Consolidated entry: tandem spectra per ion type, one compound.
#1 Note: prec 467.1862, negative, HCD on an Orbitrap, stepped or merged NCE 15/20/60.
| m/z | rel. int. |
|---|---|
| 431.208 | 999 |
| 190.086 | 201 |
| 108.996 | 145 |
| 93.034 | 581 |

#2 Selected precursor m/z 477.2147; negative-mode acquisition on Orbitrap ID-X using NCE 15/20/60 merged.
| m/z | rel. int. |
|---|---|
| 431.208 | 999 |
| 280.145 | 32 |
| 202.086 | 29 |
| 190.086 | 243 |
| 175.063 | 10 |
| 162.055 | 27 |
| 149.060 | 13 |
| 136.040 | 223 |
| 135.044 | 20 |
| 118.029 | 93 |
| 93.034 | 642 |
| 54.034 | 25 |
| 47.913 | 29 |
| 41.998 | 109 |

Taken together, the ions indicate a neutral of 432.2168 from 467.1862 as [M+Cl]-; 432.2165 from 477.2147 as [M+HCOO]-.
Formula	C25H28N4O3
Fragments	from the [M+Cl]- precursor, 431.208 C25H27N4O3-
Smiles	COc1ccccc1C(=O)NC1CCN(C(=O)c2cc(-c3ccc(C)cc3C)n[nH]2)CC1
